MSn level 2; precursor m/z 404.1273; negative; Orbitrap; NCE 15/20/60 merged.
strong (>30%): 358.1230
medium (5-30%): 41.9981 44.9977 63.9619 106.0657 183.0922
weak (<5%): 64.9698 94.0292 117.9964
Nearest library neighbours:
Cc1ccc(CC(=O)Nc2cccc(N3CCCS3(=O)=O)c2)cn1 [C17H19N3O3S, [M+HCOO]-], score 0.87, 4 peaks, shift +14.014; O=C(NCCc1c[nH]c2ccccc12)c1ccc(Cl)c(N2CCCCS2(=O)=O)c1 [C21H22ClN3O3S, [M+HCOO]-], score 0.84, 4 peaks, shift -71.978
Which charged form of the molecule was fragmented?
[M+HCOO]-
Elemental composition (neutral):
C18H21N3O3S
List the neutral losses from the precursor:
CH2O2 (formic acid from the adduct) to 358.1230
Which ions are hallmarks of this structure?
41.9981 = cyanate
Structural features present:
amide; sulfone; aniline nitrogen; benzene ring; pyridine
Structure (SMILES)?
c1ccccc1N(C)c1ccc(C(=O)NC2CCS(=O)(=O)CC2)cn1
